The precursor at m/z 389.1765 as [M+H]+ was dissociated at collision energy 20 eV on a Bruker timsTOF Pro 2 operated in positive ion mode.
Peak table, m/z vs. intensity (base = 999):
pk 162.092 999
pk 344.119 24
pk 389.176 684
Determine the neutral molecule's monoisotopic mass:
388.1681
Precursor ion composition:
C18H25N6O2S+
Which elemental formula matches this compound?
C18H24N6O2S
How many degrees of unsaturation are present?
10
Functional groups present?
amide; tertiary amine; benzene ring; piperazine
Structure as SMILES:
CN(C)Cc1ccccc1C(=O)N1CCN(CC(=O)Nc2nncs2)CC1
